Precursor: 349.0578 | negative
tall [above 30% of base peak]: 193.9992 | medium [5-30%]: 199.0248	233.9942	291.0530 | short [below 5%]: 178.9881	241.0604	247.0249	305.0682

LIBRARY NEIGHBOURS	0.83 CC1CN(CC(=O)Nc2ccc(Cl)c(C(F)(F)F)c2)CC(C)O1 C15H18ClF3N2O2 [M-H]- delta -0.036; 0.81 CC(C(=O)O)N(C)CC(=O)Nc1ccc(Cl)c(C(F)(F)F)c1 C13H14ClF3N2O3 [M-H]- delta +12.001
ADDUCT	[M-H]-
CANDIDATE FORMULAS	C14H14ClF3N2O3 (+1.6 ppm), C11H19N4O3PS2 (+4.2 ppm), C9H12ClF5N6O (-8.7 ppm); 132 CHNOPSFCl formulas within 10 ppm
FORMULA	C14H14ClF3N2O3
FRAGMENTS	305.0682 C13H13ClF3N2O-, 291.0530 C14H12ClN2O3-, 233.9942 C9H4ClF3NO-, 193.9992 C7H4ClF3N-
SMILES	CN(CC(=O)Nc1ccc(Cl)c(C(F)(F)F)c1)C1CCOC1=O
INSTRUMENT	Bruker timsTOF Pro 2
COLLISION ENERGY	40 eV
CCS	173.9
